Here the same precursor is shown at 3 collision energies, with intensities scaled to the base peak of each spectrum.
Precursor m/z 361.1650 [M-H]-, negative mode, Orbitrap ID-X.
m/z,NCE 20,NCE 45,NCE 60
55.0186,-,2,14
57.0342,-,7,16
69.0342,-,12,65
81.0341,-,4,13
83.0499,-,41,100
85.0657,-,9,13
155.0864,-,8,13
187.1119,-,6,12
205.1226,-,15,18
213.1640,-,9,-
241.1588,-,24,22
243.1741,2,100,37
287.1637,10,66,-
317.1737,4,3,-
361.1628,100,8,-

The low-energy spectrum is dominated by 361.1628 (C20H25O6-), the high-energy spectrum by 83.0499 (C5H7O-).
Fragments	287.1637 C18H23O3-, 243.1741 C17H23O-, 241.1588 C17H21O-, 205.1226 C13H17O2-, 187.1119 C13H15O-, 155.0864 C12H11-, 85.0657 C5H9O-, 83.0499 C5H7O-
Formula	C20H26O6
Smiles	CC1CCC23COC(=O)C2=CC(O)CC3C1(C)CCC1=CC(O)OC1=O
